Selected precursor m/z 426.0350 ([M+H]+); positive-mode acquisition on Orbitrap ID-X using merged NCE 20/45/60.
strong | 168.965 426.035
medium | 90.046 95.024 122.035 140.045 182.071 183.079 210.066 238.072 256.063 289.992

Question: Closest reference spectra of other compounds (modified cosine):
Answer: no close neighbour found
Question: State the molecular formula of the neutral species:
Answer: C19H13BrFN5O
Question: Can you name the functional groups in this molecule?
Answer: benzene ring, pyrimidine, aryl fluoride, aryl bromide
Question: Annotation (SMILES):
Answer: Fc1ccccc1-c1noc(-c2cncnc2NCc2ccccc2Br)n1
